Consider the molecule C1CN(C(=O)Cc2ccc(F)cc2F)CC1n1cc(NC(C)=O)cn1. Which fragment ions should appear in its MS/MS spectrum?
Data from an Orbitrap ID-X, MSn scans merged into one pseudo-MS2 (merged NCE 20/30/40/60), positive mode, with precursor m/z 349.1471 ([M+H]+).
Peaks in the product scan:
43.054 4
57.013 3
68.049 3
70.065 100
101.020 4
107.029 3
127.035 61
195.124 69
224.088 83
307.137 5
331.136 8
349.147 93
